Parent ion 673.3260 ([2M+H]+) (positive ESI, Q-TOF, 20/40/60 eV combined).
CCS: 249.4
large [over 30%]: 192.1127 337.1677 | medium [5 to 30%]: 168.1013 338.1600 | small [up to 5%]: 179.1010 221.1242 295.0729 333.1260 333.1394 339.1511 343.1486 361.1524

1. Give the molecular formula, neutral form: C19H20N4O2
2. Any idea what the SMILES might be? CCn1nc2c(cc1=O)CN(Cc1cc(-c3ccccc3)no1)CC2
